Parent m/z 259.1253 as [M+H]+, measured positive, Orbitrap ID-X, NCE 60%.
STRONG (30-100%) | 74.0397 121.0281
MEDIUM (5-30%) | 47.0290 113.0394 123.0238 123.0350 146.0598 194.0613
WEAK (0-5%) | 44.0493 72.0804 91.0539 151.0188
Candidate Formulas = C12H16F2N2O2 (+0.2 ppm), C13H20FO2P (-1.8 ppm), C15H18N2S (-4.1 ppm), C9H17F3N2O3 (-4.3 ppm); 8 CHNOPSFCl formulas within 5 ppm
Formula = C12H16F2N2O2
Precursor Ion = C12H17F2N2O2+
Rdbe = 5
Smiles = CCNCCNC(=O)c1ccccc1OC(F)F
